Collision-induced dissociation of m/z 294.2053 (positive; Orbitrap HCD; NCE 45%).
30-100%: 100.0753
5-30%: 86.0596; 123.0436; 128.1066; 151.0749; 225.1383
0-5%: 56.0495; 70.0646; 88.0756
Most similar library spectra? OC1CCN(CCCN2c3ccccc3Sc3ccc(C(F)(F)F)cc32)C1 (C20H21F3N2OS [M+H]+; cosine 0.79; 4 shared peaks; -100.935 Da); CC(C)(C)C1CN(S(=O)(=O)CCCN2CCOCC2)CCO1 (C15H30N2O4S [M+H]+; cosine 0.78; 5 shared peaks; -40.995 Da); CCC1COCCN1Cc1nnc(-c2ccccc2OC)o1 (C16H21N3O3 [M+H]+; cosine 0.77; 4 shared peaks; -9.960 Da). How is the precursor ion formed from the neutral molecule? [M+H]+. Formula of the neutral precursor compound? C17H27NO3. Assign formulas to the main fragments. 128.1066 C7H14NO+, 123.0436 C7H7O2+, 100.0753 C5H10NO+.
